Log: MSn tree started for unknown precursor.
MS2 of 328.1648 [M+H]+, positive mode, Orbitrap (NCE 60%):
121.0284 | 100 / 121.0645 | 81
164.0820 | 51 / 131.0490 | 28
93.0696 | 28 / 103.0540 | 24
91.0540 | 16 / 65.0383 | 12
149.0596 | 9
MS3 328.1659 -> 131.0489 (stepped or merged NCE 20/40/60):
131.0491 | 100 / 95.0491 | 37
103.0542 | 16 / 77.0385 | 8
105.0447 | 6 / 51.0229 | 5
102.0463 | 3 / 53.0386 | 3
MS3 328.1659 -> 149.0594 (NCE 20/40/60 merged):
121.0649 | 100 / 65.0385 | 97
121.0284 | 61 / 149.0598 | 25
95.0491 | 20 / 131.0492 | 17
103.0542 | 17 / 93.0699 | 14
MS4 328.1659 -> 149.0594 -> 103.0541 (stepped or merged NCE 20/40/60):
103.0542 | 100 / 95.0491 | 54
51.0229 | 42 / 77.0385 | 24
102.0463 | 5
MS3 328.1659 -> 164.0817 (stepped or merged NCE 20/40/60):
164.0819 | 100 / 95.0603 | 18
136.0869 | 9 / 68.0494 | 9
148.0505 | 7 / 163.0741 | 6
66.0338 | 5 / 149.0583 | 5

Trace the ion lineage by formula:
C18H22N3O3+ -(C9H15N3O2)-> C9H7O+
C18H22N3O3+ -(C9H13N3O)-> C9H9O2+ -(CH2O2)-> C8H7+
C18H22N3O3+ -(C10H12O2)-> C8H10N3O+
Q: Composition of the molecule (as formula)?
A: C18H21N3O3
Q: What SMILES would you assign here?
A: C1CN(C)c2nc(OC)ccc2N1C(=O)c1ccccc1OCC
